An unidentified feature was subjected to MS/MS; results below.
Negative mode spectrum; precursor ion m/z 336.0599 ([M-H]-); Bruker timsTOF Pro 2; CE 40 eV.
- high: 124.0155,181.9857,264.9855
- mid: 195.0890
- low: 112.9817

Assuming [M-H]-, what neutral mass results? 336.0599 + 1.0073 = 337.0672 Da.
formula_candidates=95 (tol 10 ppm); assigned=C13H15N5O2S2; error=+1.4 ppm; rdbe=9
Interpreting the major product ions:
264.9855 C9H5N4O2S2-, loss of pyrrolidine (C4H9N)
181.9857 C6H4N3S2-, loss of C7H10N2O2
Matched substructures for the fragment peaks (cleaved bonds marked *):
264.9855 *C(=O)NCC(=O)Nc1nnc(-c2ccsc2)s1
181.9857 *Nc1nnc(-c2ccsc2)s1
The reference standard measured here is 2-[(pyrrolidine-1-carbonyl)amino]-N-[5-(thiophen-3-yl)-1,3,4-thiadiazol-2-yl]acetamide, C13H15N5O2S2, O=C(CNC(=O)N1CCCC1)Nc1nnc(-c2ccsc2)s1.
